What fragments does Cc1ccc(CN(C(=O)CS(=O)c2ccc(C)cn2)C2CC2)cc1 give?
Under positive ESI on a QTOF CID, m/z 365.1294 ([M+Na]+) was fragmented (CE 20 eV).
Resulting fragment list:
M/Z: 49.0154; 97.0297; 160.1147; 175.0745; 182.0949; 183.0292; 216.1182; 226.1189; 255.0637; 295.9836; 365.1317
I(rel): 61; 61; 405; 61; 663; 378; 61; 405; 61; 61; 1000
CCS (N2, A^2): 181.1
